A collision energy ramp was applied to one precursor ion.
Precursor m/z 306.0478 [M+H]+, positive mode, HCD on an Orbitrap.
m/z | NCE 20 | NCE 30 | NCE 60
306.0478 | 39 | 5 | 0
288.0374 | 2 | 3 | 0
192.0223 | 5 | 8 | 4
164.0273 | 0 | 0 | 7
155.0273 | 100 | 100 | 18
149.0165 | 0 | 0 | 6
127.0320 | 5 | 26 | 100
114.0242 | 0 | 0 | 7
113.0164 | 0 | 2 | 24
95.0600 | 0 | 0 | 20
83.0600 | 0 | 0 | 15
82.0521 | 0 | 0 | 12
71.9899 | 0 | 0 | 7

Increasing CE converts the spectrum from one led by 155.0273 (C6H7N2OS+) to one led by 127.0320 (C5H7N2S+).
Major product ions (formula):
155.0273 C6H7N2OS+; 127.0320 C5H7N2S+; 113.0164 C4H5N2S+; 83.0600 C4H7N2+; 82.0521 C4H6N2+
What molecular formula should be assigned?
C12H11N5OS2
Suggested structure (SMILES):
Cn1ccnc1SCC(=O)Nc1cccc2nsnc12
Name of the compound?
N-(2,1,3-benzothiadiazol-4-yl)-2-[(1-methyl-1H-imidazol-2-yl)sulfanyl]acetamide
